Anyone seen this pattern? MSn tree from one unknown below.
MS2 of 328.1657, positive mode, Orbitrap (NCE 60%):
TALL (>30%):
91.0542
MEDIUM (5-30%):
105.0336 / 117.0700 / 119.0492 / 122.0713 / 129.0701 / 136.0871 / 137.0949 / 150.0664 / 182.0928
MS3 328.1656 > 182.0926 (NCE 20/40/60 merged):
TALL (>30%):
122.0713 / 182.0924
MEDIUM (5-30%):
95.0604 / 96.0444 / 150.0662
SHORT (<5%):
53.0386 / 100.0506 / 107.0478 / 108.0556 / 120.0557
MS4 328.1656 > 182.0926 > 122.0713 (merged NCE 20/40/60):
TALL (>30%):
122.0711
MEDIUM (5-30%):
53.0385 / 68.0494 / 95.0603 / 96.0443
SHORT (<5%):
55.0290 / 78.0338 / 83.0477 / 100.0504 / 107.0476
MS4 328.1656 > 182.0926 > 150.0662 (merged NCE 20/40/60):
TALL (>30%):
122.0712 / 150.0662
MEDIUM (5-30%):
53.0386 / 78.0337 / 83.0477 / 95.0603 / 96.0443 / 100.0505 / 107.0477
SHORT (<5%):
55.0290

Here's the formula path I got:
C18H22N3O3+ -(C10H10O)-> C8H12N3O2+ -(C2H4O2)-> C6H8N3+
C18H22N3O3+ -(C10H10O)-> C8H12N3O2+ -(CH4O)-> C7H8N3O+
{"adduct": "[M+H]+", "formula": "C18H21N3O3", "smiles": "C(=O)(OC)C1CCc2nnc(C3OCCC3c3ccccc3)n2C1"}
